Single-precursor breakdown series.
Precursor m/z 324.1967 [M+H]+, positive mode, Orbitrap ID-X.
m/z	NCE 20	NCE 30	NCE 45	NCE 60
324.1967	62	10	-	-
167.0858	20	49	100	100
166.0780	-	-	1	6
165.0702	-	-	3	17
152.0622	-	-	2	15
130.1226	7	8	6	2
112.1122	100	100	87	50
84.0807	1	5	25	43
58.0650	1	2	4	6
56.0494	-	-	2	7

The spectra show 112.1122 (C7H14N+) as the strongest signal at low energy, with 167.0858 (C13H11+) taking its place at high energy.
Which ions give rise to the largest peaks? 167.0858 C13H11+, 165.0702 C13H9+, 112.1122 C7H14N+, 84.0807 C5H10N+. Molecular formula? C21H25NO2. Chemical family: Benzenoids > Benzene and substituted derivatives > Diphenylmethanes. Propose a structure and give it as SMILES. CCN1CCCC(OC(=O)C(c2ccccc2)c2ccccc2)C1. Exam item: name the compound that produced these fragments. piperidolate.
